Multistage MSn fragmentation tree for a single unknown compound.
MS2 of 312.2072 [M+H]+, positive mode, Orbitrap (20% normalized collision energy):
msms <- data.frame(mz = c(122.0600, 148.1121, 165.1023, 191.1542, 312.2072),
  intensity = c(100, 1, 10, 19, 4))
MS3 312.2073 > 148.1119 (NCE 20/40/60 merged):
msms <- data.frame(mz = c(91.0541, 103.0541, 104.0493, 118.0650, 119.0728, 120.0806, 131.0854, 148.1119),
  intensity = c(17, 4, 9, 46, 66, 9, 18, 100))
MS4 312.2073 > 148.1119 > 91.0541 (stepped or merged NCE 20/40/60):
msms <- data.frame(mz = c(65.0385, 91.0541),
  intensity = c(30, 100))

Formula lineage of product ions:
C19H26N3O+ -(C9H12N2O)-> C10H14N+ -(C3H7N)-> C7H7+
{"formula": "C19H25N3O", "smiles": "CCc1ccc(C2CN(C(=O)c3cc(C)[nH]c3C)CCN2)cc1"}
